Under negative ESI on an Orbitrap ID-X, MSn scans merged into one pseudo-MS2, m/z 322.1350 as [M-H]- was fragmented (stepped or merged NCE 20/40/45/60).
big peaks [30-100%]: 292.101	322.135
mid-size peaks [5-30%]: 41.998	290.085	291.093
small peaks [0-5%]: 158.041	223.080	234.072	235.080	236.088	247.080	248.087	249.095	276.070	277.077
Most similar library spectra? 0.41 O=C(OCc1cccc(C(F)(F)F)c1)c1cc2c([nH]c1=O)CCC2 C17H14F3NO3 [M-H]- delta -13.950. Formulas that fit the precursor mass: C14H18F5N3 (+0.6 ppm), C15H27Cl2NO2 (+1.2 ppm), C14H21N5O2S (+2.1 ppm), C19H18FN3O (-3.4 ppm), C12H23FN3O4P (+3.9 ppm); 17 CHNOPSFCl formulas within 5 ppm. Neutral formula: C19H18FN3O. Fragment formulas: 292.101 C18H13FN2O-; 291.093 C18H12FN2O-; 41.998 CNO-.
